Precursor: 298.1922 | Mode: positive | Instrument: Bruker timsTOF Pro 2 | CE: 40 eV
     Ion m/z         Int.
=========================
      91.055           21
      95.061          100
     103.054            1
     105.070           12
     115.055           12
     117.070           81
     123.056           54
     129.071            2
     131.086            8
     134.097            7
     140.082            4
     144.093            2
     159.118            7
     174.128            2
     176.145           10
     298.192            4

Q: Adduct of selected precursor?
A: [M+H]+
Q: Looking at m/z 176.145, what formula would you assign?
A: C12H18N+
Q: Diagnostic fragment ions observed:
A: 91.055 = benzyl/tropylium
Q: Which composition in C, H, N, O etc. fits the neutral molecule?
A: C18H23N3O
Q: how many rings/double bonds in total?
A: 9
Q: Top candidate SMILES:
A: CC1CC(c2ccccc2)C(C)N1C(=O)Cc1cnn(C)c1
